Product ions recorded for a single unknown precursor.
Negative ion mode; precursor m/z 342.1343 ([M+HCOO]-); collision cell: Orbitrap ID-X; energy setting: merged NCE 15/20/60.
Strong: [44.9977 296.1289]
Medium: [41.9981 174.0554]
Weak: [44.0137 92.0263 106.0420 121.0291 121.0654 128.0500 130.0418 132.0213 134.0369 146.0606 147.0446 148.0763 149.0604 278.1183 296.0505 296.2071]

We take [M+HCOO]-, so the intact neutral weighs 342.1343 - 44.9982 = 297.1361 Da.
With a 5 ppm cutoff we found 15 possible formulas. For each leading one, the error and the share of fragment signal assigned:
C18H19NO3 -1.3 ppm, 99%
C9H21FN5O3P -1.7 ppm, 90%
C10H21ClFN5O2 -2.3 ppm, 89%
C11H19N7OS -3.6 ppm, 99%
Candidate C18H19NO3 preferred (-1.3 ppm, RDBE 10); candidates such as C11H19N7OS achieve the same coverage only with more heteroatom kinds.
Peak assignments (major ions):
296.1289 C18H18NO3-, loss of formic acid from the adduct (CH2O2)
174.0554 C10H8NO2-, loss of C9H12O3
148.0763 C9H10NO-, loss of C10H10O4
146.0606 C9H8NO-, loss of C10H12O4
106.0420 C7H6O-, loss of C12H14NO4
41.9981 CNO-, loss of C18H20O4; cyanate
Answer: C18H19NO3, COc1cccc(CC(=O)NC2c3ccccc3CC2O)c1
